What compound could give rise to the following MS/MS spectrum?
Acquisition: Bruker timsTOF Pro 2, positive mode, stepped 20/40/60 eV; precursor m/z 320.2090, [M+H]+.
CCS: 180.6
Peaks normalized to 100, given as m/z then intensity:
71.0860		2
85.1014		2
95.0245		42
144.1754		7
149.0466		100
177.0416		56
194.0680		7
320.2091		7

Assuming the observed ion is [M+H]+, M is 320.2090 - 1.0073 = 319.2017 Da.
We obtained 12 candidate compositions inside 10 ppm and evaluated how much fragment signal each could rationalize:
C13H26FN5O3 -0.8 ppm, 81%
C14H30N3O3P -2.4 ppm, 81%
C16H25N5O2 +2.8 ppm, 100%
C15H30ClN3O2 -2.9 ppm, 81%
C11H26ClN9 +5.5 ppm, 100%
Candidates C16H25N5O2 and C11H26ClN9 explain the spectrum equally; C16H25N5O2 is correct (+2.8 ppm, RDBE 7).
Product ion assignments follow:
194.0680 C7H8N5O2+, loss of C9H18
177.0416 C7H5N4O2+, loss of C9H21N
149.0466 C6H5N4O+, loss of C10H21NO
144.1754 C9H22N+, loss of C7H4N4O2
Result: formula C16H25N5O2, SMILES CC(C)CC(CC(C)C)NC(=O)Cn1ncn2nccc2c1=O
